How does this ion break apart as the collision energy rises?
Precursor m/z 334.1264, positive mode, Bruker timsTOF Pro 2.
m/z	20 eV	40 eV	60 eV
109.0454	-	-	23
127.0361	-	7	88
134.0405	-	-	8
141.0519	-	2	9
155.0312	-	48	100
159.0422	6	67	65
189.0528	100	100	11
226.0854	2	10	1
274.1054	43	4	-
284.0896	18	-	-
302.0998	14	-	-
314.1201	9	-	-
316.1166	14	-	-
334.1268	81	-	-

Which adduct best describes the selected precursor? [M+H]+. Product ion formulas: 316.1166 C15H17F3NO3+, 302.0998 C14H15F3NO3+, 284.0896 C14H13F3NO2+, 274.1054 C13H15F3NO2+, 189.0528 C9H8F3O+, 159.0422 C8H6F3+. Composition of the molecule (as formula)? C15H18F3NO4. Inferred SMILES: COC(C(=O)NC1COCCC1O)c1ccccc1C(F)(F)F.
